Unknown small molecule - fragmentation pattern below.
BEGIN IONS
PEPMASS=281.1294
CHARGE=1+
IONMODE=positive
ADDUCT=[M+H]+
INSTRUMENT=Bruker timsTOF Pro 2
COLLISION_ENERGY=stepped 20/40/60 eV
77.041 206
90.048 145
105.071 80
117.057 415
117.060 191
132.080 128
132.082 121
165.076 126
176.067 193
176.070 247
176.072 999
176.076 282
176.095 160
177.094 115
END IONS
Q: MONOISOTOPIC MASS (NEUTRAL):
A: 280.1223
Q: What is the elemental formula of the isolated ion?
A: C14H18FN2O3+
Q: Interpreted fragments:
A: 176.095 C10H12N2O+; 176.076 C10H9FN2+; 176.070 C10H10NO2+; 165.076 C9H11NO2+; 132.080 C9H10N+; 117.060 C5H8FNO+; 90.048 C4H7FO+; 77.041 C3H6FO+
Q: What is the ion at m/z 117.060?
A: C5H8FNO+
Q: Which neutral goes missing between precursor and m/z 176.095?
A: C4H6FO2
Q: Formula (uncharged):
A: C14H17FN2O3
Q: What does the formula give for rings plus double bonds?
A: 7
Q: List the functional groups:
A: amide; carbamate; benzene ring
Q: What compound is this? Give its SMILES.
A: CC(C)(F)C(=O)NCc1ccc(N2CCOC2=O)cc1
